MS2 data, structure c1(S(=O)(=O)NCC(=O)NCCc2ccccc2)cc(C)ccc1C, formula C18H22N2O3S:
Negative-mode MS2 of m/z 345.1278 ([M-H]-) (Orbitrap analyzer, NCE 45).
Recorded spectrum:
m/z                   relative abundance    Annotation
345.1268              15                    C18H21N2O3S-
241.0642              67                    C10H13N2O3S-
198.0585              6                     C9H12NO2S-
184.0428              58                    C8H10NO2S-
177.1025              13                    C10H13N2O-
175.0868              14                    C10H11N2O-
169.0320              100                   C8H9O2S-
120.0812              3                     C8H10N-
105.0704              4                     C8H9-
91.0547               7                     C7H7-
71.0245               11                    C2H3N2O-
64.9696               2                     HO2S-
63.9619               17                    O2S-
41.9980               7                     CNO-
